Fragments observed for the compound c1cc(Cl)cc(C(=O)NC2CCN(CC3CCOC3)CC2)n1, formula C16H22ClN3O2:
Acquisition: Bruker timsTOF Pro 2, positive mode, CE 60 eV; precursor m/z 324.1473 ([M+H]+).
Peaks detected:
LARGE [>30%]: 70.066 [C4H8N+] / 98.097 [C6H12N+] / 111.995 [C5H3ClN+]
MEDIUM [5-30%]: 82.066 [C5H8N+] / 83.049 [C5H7O+] / 83.073 [C5H9N+] / 96.081 [C6H10N+] / 139.007 [C6H4ClN2+] / 139.990 [C6H3ClNO+]
SMALL [<5%]: 69.070 [C5H9+] / 81.057 [C5H7N+] / 139.087 [C7H11N2O+] / 209.046 [C10H10ClN2O+]
